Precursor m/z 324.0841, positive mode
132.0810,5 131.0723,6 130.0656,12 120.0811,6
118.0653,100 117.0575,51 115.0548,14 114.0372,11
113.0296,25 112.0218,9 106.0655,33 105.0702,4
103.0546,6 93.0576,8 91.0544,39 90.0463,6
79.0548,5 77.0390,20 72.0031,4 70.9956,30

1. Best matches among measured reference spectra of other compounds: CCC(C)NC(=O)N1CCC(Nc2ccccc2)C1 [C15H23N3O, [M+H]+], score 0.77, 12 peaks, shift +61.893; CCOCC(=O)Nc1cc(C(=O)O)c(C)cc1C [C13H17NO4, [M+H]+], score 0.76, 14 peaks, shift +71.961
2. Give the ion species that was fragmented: [M+H]+
3. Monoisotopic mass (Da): 323.0762
4. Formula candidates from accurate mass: C10H20ClF2NO4S (-0.4 ppm), C14H17N3O2S2 (+1.9 ppm), C16H18ClNO2S (+6.6 ppm); 68 CHNOPSFCl formulas within 10 ppm
5. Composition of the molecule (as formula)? C14H17N3O2S2
6. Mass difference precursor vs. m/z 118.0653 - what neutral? C6H10N2O2S2
7. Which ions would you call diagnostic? 77.0390 = phenyl
8. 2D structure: Cc1nc(C)c(S(=O)(=O)N2CC(Nc3ccccc3)C2)s1
9. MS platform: Bruker timsTOF Pro 2
10. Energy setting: 60 eV
11. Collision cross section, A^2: 172.1
